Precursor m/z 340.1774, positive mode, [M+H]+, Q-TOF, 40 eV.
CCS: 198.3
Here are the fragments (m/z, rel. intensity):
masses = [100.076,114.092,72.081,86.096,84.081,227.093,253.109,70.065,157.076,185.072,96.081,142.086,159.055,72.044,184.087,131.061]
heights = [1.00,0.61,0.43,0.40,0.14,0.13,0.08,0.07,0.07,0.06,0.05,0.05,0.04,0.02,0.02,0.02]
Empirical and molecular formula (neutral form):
C18H21N5O2
Elucidated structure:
CC1CN(C)CC(c2nnc(-c3ccc(Cn4cccn4)cc3)o2)O1
